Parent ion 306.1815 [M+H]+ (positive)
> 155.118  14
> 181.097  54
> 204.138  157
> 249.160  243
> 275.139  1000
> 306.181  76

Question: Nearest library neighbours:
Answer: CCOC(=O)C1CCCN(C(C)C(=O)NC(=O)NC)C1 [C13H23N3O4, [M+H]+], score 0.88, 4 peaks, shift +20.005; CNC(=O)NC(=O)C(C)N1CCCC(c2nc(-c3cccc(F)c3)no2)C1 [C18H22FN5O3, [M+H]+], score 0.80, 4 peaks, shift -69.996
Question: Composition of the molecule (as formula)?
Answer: C16H23N3O3
Question: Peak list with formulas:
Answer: 275.139 C15H19N2O3+; 249.160 C14H21N2O2+; 204.138 C13H18NO+
Question: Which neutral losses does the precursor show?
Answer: CH5N (methylamine) to 275.139
Question: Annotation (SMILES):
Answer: CNC(=O)NC(=O)CN1CCC(COc2ccccc2)CC1
Question: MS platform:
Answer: Orbitrap ID-X
Question: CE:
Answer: NCE 20%
